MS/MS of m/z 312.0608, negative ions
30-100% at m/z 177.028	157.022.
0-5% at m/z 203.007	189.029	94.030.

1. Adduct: [M-H]-
2. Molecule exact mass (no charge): 313.0674
3. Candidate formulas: C13H10F3N3O3 (+2.1 ppm), C18H13ClFNO (+3.5 ppm), C18H16ClNS (-3.6 ppm), C10H11N5O7 (+7.1 ppm), C10H19NO6S2 (+8.6 ppm); 63 CHNOPSFCl formulas within 10 ppm
4. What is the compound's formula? C13H10F3N3O3
5. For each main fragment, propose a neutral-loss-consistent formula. 203.007 C7H2F3N2O2-; 177.028 C6H4F3N2O-; 157.022 C6H3F2N2O-
6. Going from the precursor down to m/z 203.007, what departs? C6H7NO
7. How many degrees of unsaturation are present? 9
8. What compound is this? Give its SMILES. O=C(Cn1ccccc1=O)Nc1cc(C(F)(F)F)c[nH]c1=O
9. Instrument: Bruker timsTOF Pro 2
10. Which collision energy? 40 eV
11. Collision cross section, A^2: 166.3
